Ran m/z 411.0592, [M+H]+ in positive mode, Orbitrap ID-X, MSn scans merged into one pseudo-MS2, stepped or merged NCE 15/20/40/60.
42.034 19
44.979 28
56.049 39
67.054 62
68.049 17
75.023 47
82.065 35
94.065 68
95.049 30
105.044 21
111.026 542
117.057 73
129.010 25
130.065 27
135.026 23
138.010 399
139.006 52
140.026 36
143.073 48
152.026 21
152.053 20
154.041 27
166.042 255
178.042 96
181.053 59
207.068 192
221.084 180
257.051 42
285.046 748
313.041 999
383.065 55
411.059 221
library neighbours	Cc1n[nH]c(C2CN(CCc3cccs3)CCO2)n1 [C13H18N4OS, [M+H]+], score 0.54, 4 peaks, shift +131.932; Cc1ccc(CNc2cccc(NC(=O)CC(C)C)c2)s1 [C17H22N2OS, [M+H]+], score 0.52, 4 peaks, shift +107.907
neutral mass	410.0526
formula	C18H19ClN2O3S2
smiles	O=C1CN(CCc2cccs2)C2CS(=O)(=O)CC2N1c1ccc(Cl)cc1
